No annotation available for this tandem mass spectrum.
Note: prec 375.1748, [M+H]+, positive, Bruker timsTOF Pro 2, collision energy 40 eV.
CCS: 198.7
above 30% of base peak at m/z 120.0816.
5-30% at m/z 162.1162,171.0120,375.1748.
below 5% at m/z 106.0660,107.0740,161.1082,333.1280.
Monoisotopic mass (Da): 374.1664
Parent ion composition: C20H27N2O3S+
Which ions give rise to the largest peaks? 171.0120 C7H7O3S+; 162.1162 C10H14N2+; 120.0816 C8H10N+
What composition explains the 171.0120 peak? C7H7O3S+
Loss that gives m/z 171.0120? C13H20N2
Which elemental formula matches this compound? C20H26N2O3S
What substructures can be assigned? sulfonamide, benzene ring, pyridine, piperidine
Resolved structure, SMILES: Cc1cc(S(=O)(=O)N2CCC(c3ccncc3)CC2)ccc1OC(C)C
